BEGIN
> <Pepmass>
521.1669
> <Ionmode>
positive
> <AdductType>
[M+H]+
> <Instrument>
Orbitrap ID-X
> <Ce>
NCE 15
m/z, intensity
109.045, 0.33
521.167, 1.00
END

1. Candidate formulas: C30H24F4N2S (0.0 ppm), C19H35ClF5O4PS (-1.2 ppm), C27H25FN4O4S (+3.0 ppm), C20H35Cl2FN2O6S (+3.7 ppm); 253 CHNOPSFCl formulas within 5 ppm
2. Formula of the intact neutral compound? C27H25FN4O4S
3. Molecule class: Benzoic acids and derivatives
4. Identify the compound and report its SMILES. CCOC(=O)c1ccc(-n2cc(Cc3cnc(OCC)nc3)c(=O)nc2SCc2ccc(F)cc2)cc1
